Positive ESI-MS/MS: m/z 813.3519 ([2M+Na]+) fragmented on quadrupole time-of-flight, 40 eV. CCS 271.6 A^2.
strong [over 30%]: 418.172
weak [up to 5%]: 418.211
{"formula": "C20H24F3N3O2"}
